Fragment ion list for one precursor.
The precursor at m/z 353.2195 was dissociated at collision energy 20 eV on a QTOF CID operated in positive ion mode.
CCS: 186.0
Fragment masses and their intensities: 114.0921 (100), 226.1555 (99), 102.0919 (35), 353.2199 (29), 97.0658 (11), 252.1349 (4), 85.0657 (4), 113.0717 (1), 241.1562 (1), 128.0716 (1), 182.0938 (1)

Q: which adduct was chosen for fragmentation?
[M+H]+
Which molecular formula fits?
C17H28N4O4
Please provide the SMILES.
CC(C)c1noc(C(NC(=O)NCC2CCCO2)C2CCOCC2)n1
